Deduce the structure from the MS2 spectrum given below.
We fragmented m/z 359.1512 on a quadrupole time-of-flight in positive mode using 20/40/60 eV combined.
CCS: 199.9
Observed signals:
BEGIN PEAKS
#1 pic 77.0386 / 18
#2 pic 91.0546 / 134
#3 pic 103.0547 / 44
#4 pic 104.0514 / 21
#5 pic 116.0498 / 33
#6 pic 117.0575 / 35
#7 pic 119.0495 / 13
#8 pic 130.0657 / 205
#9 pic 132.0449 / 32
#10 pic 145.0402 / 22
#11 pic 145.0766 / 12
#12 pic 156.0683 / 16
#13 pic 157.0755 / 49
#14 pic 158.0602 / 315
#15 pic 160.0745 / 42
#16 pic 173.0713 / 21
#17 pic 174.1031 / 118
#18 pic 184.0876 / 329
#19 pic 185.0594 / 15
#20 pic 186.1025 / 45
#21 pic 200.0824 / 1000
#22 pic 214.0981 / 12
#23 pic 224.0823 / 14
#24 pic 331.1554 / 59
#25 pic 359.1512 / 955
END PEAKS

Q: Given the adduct [M+H]+, what is the neutral mass? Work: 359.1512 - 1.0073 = 358.1439 Da.
76 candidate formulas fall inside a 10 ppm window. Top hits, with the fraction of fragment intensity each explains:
C18H19FN4O3 -0.5 ppm, 98%
C12H20FN8O2P +2.3 ppm, 100%
C21H18N4O2 +2.6 ppm, 99%
C11H16F2N10O2 +3.8 ppm, 100%
Fragment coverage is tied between C21H18N4O2 and C11H16F2N10O2; the assignment is C21H18N4O2 (+2.6 ppm, RDBE 15).
How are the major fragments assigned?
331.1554 C20H19N4O+, loss of carbon monoxide (CO)
200.0824 C11H10N3O+, loss of C10H9NO
184.0876 C11H10N3+, loss of C10H9NO2
174.1031 C10H12N3+, loss of C11H7NO2
158.0602 C10H8NO+, loss of C11H11N3O
130.0657 C9H8N+, loss of C12H11N3O2
91.0546 C7H7+, loss of C14H12N4O2
For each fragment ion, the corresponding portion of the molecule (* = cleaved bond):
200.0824 *C(=O)Nc1cccc(-c2nccn2C)c1
174.1031 *Nc1cccc(-c2nccn2C)c1
158.0602 *c1cc(-c2ccc(C)cc2)no1
91.0546 *c1ccc(C)cc1
Identified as c1cc(-c2cc(C(=O)Nc3cccc(-c4nccn4C)c3)on2)ccc1C (molecular formula C21H18N4O2).
